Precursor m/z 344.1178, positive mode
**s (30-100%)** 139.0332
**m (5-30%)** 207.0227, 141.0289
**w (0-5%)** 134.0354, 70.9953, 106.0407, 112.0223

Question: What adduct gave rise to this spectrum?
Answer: [M+H]+
Question: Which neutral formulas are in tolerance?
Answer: C16H17N5O2S (+0.7 ppm), C13H24ClFNO4P (-3.0 ppm), C11H18ClN9S (+3.2 ppm), C9H19F5N3O3P (+6.1 ppm), C13H18ClF4N3O (+8.9 ppm); 69 CHNOPSFCl formulas within 10 ppm
Question: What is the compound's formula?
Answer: C16H17N5O2S
Question: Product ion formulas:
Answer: 207.0227 C9H7N2O2S+, 139.0332 C6H7N2S+, 134.0354 C6H4N3O+
Question: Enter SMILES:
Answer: Cc1sc2ncc(C(=O)Nc3ccnn3CC3CC3)c(=O)n2c1C
Question: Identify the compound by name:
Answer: N-[1-(cyclopropylmethyl)-1H-pyrazol-5-yl]-2,3-dimethyl-5-oxo-5H-[1,3]thiazolo[3,2-a]pyrimidine-6-carboxamide
Question: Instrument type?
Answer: Bruker timsTOF Pro 2
Question: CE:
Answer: 60 eV
Question: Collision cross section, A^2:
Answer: 180.9
